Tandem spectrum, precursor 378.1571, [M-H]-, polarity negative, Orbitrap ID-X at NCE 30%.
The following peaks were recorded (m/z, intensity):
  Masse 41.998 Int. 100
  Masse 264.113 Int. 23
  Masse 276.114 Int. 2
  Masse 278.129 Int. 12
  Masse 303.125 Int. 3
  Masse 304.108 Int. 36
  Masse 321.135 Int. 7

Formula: C20H21N5O3
Fragments: 321.135 C18H17N4O2-, 304.108 C18H14N3O2-, 278.129 C17H16N3O-, 264.113 C16H14N3O-, 41.998 CNO-
Diagnostic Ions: 41.998 = cyanate
Smiles: CNC(=O)NC(=O)Cn1c2c(c(=O)n3nc(-c4cccc(C)c4)cc13)CCC2
